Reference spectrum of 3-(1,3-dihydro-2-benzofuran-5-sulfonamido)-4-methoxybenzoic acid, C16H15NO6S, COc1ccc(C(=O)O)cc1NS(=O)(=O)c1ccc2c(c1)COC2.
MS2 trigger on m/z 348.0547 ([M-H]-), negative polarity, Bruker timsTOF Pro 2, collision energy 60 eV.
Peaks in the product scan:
119.050;100 [C8H7O-] 168.084;4 183.012;29 [C8H7O3S-]
194.062;6 195.069;17 196.077;23
224.071;15 268.061;5
